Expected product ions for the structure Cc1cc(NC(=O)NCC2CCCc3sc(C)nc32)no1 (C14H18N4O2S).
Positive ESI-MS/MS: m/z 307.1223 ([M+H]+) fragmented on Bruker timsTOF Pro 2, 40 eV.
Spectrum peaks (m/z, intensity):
69.9920 46
81.0697 28
83.0234 30
91.0542 115
97.0106 47
99.0555 53
108.0813 20
125.0350 542
125.0415 83
132.0808 23
154.0688 125
164.0534 30
166.0689 999
168.0653 53
183.0958 92
209.0747 276
